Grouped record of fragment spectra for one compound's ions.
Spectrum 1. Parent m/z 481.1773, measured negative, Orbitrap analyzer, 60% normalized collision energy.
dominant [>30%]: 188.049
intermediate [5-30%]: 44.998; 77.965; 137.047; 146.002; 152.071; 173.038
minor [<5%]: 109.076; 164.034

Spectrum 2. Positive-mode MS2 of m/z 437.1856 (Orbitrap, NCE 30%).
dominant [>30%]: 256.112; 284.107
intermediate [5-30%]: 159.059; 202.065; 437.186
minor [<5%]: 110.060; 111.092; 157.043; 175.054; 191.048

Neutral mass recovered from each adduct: 436.1791 from 481.1773 as [M+HCOO]-, 436.1783 from 437.1856 as [M+H]+.
Question: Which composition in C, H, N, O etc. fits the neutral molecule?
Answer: C20H28N4O5S
Question: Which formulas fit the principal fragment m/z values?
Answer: from the [M+H]+ precursor, 256.112 C11H18N3O2S+, 202.065 C7H12N3O2S+, 157.043 C6H9N2OS+
Question: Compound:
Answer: N-(3,5-DIMETHOXYPHENYL)-1-{[1-(PROPAN-2-YL)-1H-IMIDAZOL-4-YL]SULFONYL}PIPERIDINE-4-CARBOXAMIDE
Question: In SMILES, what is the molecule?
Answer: COc1cc(NC(=O)C2CCN(S(=O)(=O)c3cn(C(C)C)cn3)CC2)cc(OC)c1
